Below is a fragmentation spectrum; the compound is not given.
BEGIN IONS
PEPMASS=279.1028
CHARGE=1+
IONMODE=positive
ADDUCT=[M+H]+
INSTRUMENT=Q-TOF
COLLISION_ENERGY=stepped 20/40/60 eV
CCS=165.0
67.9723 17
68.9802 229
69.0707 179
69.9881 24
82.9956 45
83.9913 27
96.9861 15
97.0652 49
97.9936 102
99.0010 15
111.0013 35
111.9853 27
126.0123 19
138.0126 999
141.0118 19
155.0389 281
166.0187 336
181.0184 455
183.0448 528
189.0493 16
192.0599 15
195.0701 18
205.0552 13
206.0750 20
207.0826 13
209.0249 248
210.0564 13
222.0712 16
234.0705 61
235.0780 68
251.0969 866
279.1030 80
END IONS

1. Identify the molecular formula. C11H14N6OS
2. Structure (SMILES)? CC(C(=O)NCc1nc(-c2nn[nH]n2)cs1)C1CC1
3. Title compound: 2-cyclopropyl-N-{[4-(2H-1,2,3,4-tetrazol-5-yl)-1,3-thiazol-2-yl]methyl}propanamide
